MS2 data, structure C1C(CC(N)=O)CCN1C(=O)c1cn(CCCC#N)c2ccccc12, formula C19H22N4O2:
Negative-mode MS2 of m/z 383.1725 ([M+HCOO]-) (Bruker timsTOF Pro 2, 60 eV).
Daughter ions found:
s (30-100%): 270.1224 127.0879 116.0499
m (5-30%): 159.0581 141.0437
